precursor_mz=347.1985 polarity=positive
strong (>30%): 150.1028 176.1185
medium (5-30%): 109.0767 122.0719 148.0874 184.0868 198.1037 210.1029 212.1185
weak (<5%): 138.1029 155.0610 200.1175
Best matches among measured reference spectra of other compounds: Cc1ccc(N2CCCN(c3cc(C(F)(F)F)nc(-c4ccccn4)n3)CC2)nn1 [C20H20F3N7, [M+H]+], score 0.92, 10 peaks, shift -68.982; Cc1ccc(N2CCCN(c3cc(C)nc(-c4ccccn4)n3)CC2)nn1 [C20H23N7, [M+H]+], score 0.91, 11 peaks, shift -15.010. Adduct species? [M+H]+. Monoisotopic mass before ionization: 346.1906. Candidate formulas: C13H28F2N2O6 (-0.9 ppm), C20H22N6 (+1.8 ppm), C10H28FN6O4P (+5.4 ppm), C19H29F3S (-8.6 ppm), C20H27FN2S (+9.6 ppm); 39 CHNOPSFCl formulas within 10 ppm. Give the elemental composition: C20H22N6. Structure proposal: Cc1ccc(N2CCCN(c3ccnc(-c4ccccc4)n3)CC2)nn1. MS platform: Bruker timsTOF Pro 2. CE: 40 eV. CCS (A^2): 177.2.
